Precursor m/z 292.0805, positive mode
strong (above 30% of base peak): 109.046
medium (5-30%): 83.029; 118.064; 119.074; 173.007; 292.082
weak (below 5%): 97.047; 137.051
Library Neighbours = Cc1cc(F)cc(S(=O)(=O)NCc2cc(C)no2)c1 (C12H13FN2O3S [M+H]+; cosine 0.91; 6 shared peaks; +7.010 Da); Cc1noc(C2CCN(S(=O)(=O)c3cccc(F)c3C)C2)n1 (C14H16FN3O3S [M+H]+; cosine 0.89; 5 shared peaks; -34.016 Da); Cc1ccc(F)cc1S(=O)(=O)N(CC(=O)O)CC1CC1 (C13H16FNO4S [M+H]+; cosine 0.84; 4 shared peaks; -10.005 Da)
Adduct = [M+H-NH3]+
Formula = C15H17FN2O2S
Precursor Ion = C15H15FNO2S+
Fragments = 173.007 C7H6FO2S+; 118.064 C8H8N+; 109.046 C7H6F+
Name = N-(2-amino-2-phenylethyl)-3-fluoro-2-methylbenzene-1-sulfonamide
Smiles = Cc1c(F)cccc1S(=O)(=O)NCC(N)c1ccccc1
Instrument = Bruker timsTOF Pro 2
Collision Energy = stepped 20/40/60 eV
Ccs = 160.7
